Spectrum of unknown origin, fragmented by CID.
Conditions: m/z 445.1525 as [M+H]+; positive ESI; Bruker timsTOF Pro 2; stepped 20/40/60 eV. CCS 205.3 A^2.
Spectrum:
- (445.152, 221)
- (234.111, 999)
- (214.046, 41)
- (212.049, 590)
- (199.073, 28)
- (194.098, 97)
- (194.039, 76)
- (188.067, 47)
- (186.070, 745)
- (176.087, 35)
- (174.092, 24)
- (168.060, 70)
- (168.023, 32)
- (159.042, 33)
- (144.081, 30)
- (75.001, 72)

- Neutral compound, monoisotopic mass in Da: 444.1443
- Precursor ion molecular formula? C19H24F3N4O3S+
- Annotate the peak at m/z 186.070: C7H12N3OS+
- Which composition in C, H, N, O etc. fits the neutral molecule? C19H23F3N4O3S
- Suggested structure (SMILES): O=C(NCC(CO)Cc1ccccc1C(F)(F)F)Nc1nnc(C2CCOCC2)s1
- Known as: 1-(3-hydroxy-2-{[2-(trifluoromethyl)phenyl]methyl}propyl)-3-[5-(oxan-4-yl)-1,3,4-thiadiazol-2-yl]urea
